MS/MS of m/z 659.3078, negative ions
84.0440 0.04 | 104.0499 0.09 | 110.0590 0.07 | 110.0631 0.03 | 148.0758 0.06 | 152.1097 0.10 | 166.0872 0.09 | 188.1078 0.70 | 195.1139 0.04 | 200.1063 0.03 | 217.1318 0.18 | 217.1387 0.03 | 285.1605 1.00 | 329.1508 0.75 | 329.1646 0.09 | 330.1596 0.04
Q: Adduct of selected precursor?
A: [2M-H]-
Q: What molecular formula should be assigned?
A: C18H22N2O4
Q: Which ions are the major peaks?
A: 329.1508 C18H21N2O4-, 285.1605 C17H21N2O2-, 188.1078 C12H14NO-, 166.0872 C9H12NO2-, 152.1097 C9H14NO-
Q: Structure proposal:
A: C(NC(=O)C1CCCN(C(=O)C2CC2)C1)c1ccc(C(=O)O)cc1
Q: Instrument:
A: Bruker timsTOF Pro 2
Q: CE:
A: 60 eV
Q: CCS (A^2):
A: 256.4
